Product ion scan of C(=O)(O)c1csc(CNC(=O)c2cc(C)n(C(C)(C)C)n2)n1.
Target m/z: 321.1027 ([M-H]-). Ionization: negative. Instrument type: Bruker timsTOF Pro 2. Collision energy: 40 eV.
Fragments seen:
Major: 179.016 / 148.052 / 113.018 | Moderate: 97.994 | Minor: 236.083 / 220.039 / 187.062 / 163.992 / 160.060 / 106.042 / 71.991
CCS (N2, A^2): 184.9
